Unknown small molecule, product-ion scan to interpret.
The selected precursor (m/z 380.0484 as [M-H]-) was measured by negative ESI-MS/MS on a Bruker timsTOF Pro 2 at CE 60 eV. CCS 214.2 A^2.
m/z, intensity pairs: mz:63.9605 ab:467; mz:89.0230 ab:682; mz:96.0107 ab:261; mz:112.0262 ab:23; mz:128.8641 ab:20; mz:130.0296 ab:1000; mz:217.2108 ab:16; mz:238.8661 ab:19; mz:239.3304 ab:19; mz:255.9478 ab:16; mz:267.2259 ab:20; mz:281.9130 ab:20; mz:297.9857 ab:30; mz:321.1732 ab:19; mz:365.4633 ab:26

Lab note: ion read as [M-H]-, so M = 380.0484 + 1.0073 = 381.0557 Da.
Mass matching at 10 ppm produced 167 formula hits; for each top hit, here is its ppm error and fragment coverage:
C12H17FN3O6PS -0.8 ppm, 94%
C13H19NO8S2 +1.2 ppm, 93%
C16H16ClN3O4S +1.8 ppm, 93%
C15H16N3O5PS +2.2 ppm, 94%
Product-ion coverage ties C16H16ClN3O4S with C15H16N3O5PS; formula assigned as C16H16ClN3O4S (+1.8 ppm, RDBE 10).
Interpreting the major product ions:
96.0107 C4H2NO2-, loss of C12H13ClN2O2S
63.9605 O2S-, loss of C16H15ClN3O2
The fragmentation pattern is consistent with O=C(c1nn(-c2cccc(Cl)c2)cc1O)N1CC(C2CS(=O)(=O)C2)C1, formula C16H16ClN3O4S.
